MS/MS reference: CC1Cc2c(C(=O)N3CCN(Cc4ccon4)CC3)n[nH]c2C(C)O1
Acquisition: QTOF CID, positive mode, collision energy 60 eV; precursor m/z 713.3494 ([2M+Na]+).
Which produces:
**Intense** 277.166 [C14H21N4O2+]
**Moderate** 179.084 / 222.124 [C11H16N3O2+] / 278.164
**Faint** 181.098 / 278.159
